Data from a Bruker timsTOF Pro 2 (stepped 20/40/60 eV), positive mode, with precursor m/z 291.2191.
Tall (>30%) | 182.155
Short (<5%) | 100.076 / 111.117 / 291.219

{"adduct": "[M+H]+", "candidate_formulas": "C13H27FN4O2 (+0.1 ppm), C14H31N2O2P (-1.7 ppm), C16H26N4O (+4.0 ppm); 8 CHNOPSFCl formulas within 10 ppm", "formula": "C16H26N4O", "precursor_ion": "C16H27N4O+", "name": "(1s,4r)-N-[2-(3-cyclopropyl-4H-1,2,4-triazol-4-yl)ethyl]-4-ethylcyclohexane-1-carboxamide", "smiles": "CCC1CCC(C(=O)NCCn2cnnc2C2CC2)CC1"}
